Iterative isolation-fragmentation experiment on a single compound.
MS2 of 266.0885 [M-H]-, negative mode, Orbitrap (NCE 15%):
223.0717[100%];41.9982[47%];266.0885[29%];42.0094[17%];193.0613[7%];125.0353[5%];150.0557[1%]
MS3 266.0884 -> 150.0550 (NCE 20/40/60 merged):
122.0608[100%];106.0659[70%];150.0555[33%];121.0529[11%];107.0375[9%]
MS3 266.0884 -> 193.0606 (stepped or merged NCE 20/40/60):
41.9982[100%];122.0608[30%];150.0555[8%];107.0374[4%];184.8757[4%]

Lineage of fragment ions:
C10H12N5O4- -(C2H4N4O2)-> C8H8NO2-
C10H12N5O4- -(C3H5O2)-> C7H7N5O2-
FORMULA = C10H13N5O4
CLASS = Nucleosides, nucleotides, and analogues > Pyrimidine nucleosides > Pyrimidine 2,3-dideoxyribonucleosides
SMILES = Cc1cn(C2CC(N=[N+]=[N-])C(CO)O2)c(=O)[nH]c1=O
NAME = zidovudine [azt]
